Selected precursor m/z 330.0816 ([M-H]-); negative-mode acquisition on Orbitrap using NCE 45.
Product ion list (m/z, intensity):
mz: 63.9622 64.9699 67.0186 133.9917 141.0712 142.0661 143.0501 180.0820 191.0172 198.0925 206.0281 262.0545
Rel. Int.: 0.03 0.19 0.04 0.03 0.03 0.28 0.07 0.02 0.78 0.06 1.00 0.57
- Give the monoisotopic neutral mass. 331.0878
- Molecular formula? C17H17NO4S
- Fragmentation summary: 262.0545 C13H12NO3S-; 206.0281 C10H8NO2S-; 191.0172 C10H7O2S-; 67.0186 C4H3O-; 64.9699 HO2S-; 63.9622 O2S-
- What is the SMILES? CC(O)(CNS(=O)(=O)c1cccc2ccccc12)c1ccco1
